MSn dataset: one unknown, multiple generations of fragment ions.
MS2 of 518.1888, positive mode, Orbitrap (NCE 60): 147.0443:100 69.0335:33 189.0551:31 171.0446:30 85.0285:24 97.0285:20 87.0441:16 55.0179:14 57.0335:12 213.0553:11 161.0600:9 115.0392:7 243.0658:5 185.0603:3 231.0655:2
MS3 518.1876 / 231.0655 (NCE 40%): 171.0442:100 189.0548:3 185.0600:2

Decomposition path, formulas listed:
C22H32NO13+, minus C9H21NO9 gives C13H11O4+
{"adduct": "[M+NH4]+", "formula": "C22H28O13", "smiles": "O=C(O)CCc1cc2ccoc2cc1OC1OC(COC2OCC(O)(CO)C2O)C(O)C(O)C1O"}
